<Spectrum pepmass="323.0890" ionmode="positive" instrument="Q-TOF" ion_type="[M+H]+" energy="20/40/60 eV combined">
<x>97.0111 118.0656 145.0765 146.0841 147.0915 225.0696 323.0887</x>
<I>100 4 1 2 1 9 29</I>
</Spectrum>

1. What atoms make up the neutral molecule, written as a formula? C15H18N2O2S2
2. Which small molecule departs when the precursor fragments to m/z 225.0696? C5H6S
3. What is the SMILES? CS(=O)(=O)N1CCN(Cc2ccsc2)Cc2ccccc21
